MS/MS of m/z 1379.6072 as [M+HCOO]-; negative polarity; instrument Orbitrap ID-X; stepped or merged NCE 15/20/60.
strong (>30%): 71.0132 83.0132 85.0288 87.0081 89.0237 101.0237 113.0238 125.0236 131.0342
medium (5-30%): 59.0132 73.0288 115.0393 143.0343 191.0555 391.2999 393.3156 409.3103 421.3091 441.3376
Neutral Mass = 1334.6143
Fragments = 131.0342 C5H7O4-; 85.0288 C4H5O2-; 71.0132 C3H3O2-
Formula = C63H98O30
Class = Prenol lipids / Triterpenoids
Np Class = Terpenoids; Triterpenoids
Name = Tubeimoside II
Smiles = CC1OC2OC3C(OCC(O)C3O)OC(=O)C34CCC(C)(C)CC3C3=CCC5C6(C)CC(O)C(OC7OC(CO)C(O)C(O)C7OC7OCC(OC(=O)CC(C)(O)CC(=O)OC1C(OC1OCC(O)C(O)C1O)C2O)C(O)C7O)C(C)(CO)C6CCC5(C)C3(C)CC4O
